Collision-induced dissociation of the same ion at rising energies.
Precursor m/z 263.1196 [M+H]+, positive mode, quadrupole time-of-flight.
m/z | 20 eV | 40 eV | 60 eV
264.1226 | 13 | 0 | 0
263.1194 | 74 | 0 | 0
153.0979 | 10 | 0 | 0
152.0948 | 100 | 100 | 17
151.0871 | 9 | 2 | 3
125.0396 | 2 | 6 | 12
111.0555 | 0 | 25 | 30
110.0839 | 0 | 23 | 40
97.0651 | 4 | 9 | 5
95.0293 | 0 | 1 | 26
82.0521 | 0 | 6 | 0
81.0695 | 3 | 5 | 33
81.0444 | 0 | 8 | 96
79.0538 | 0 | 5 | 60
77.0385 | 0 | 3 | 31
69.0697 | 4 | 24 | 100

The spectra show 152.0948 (C8H12N2O+) as the strongest signal at low energy, with 69.0697 (C5H9+) taking its place at high energy.
1. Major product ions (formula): 152.0948 C8H12N2O+; 125.0396 C7H6FO+; 111.0555 C5H7N2O+; 110.0839 C6H10N2+; 95.0293 C6H4F+; 81.0695 C6H9+; 81.0444 C4H5N2+; 79.0538 C6H7+
2. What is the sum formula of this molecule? C14H15FN2O2
3. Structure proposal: c1(COc2ccccc2F)nnc(C2CCCC2)o1
